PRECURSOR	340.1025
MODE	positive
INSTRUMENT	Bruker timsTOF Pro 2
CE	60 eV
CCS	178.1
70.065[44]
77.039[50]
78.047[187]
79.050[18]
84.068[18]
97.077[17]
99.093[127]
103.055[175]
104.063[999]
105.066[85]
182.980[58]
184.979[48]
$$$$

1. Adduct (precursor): [M+H]+
2. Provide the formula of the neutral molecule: C15H22BrN3O
3. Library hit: 3-{4-[1-(4-bromophenyl)ethyl]piperazin-1-yl}propanamide
4. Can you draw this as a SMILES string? C1CN(C(C)c2ccc(Br)cc2)CCN1CCC(N)=O
